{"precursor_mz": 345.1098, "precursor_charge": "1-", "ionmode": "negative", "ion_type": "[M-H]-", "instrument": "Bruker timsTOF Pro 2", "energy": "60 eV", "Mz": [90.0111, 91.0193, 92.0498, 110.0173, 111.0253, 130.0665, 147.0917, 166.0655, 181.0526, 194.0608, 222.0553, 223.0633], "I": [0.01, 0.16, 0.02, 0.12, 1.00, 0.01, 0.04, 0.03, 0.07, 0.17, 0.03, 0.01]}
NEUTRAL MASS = 346.1151
PRECURSOR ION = C18H18FN2O2S-
FRAGMENTS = 194.0608 C13H8NO-; 181.0526 C12H7NO-; 166.0655 C12H8N-; 147.0917 C9H11N2-; 111.0253 C6H4FO-; 110.0173 C6H3FO-; 91.0193 C6H3O-
FORMULA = C18H19FN2O2S
RDBE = 10
GROUPS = amide; phenol; tertiary amine; thioether; benzene ring; aryl fluoride
SMILES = O=C(Nc1ccccc1CN1CCSCC1)c1ccc(O)cc1F
